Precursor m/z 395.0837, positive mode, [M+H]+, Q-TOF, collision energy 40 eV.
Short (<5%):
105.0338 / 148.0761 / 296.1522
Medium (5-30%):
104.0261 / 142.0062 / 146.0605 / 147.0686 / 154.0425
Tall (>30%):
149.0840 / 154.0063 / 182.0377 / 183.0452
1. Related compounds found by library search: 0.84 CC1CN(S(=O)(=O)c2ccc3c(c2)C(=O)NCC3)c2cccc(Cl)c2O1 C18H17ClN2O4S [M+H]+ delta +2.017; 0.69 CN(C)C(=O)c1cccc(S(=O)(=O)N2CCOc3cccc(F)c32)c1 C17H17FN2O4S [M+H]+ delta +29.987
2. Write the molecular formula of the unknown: C18H19ClN2O4S
3. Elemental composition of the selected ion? C18H20ClN2O4S+
4. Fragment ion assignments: 182.0377 C9H9ClNO+; 154.0425 C8H9ClN+; 154.0063 C7H5ClNO+; 148.0761 C9H10NO+; 146.0605 C9H8NO+; 142.0062 C6H5ClNO+; 105.0338 C7H5O+
5. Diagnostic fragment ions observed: 105.0338 = benzoyl
6. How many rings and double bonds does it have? 10
7. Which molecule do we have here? 3-[(8-chloro-2-methyl-3,4-dihydro-2H-1,4-benzoxazin-4-yl)sulfonyl]-N,N-dimethylbenzamide
8. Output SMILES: CC1CN(S(=O)(=O)c2cccc(C(=O)N(C)C)c2)c2cccc(Cl)c2O1
